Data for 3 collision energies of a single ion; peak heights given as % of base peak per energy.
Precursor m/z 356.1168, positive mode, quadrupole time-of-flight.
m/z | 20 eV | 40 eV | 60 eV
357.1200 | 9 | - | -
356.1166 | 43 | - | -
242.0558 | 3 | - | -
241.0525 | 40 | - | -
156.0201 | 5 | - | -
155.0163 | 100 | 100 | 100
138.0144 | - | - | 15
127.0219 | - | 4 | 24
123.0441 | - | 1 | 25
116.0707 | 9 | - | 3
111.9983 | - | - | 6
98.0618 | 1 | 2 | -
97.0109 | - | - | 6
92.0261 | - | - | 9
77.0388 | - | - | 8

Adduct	[M+H]+
Fragments	241.0525 C11H13O4S+; 155.0163 C7H7O2S+; 138.0144 C7H6OS+; 127.0219 C6H7OS+
Formula	C16H21NO6S
Smiles	COc1ccc(S(=O)(=O)CC(C)C(=O)N2CCC(C(=O)O)C2)cc1
